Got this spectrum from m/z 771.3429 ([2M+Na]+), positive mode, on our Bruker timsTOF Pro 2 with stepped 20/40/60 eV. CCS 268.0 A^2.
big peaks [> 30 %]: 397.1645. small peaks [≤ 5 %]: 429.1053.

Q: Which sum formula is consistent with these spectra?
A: C19H23FN4O3
